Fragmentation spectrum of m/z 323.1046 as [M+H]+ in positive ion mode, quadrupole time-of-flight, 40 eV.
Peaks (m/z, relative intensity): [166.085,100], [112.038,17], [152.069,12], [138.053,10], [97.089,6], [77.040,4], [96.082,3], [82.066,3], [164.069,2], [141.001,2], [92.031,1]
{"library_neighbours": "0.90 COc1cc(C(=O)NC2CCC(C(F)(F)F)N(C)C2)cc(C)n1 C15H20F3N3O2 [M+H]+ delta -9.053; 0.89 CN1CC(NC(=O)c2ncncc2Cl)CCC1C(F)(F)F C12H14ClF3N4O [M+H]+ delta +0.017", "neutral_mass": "322.0963", "formula": "C13H17F3N2O2S", "fragments": "166.085 C7H11F3N+, 152.069 C6H9F3N+, 138.053 C5H7F3N+, 112.038 C3H5F3N+, 97.089 C6H11N+, 96.082 C6H10N+", "smiles": "CN1CC(NS(=O)(=O)c2ccccc2)CCC1C(F)(F)F"}
